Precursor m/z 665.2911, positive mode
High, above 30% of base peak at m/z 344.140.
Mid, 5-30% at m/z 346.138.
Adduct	[2M+Na]+
Formula	C16H23N3O2S
Fragments	344.140 C16H23N3NaO2S+
Instrument	Bruker timsTOF Pro 2
Collision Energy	stepped 20/40/60 eV
Ccs	246.3
